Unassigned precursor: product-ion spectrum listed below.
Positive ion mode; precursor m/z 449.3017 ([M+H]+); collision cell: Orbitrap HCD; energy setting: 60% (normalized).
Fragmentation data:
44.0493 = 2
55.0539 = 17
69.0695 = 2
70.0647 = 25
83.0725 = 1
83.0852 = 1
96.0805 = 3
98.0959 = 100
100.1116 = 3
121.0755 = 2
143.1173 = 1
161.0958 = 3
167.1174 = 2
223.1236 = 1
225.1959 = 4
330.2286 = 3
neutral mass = 448.2951
precursor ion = C26H37N6O+
fragments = 100.1116 C6H14N+, 98.0959 C6H12N+, 70.0647 C4H8N+, 55.0539 C4H7+
formula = C26H36N6O
rdbe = 12
groups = amide; secondary amine; tertiary amine; aniline nitrogen; benzene ring; pyridine; piperidine
name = 1-{4-[4-(1-METHYLPIPERIDIN-4-YL)PIPERAZINE-1-CARBONYL]PYRIDIN-2-YL}-3-PHENYLPIPERAZINE
smiles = CN1CCC(N2CCN(C(=O)c3ccnc(N4CCNC(c5ccccc5)C4)c3)CC2)CC1
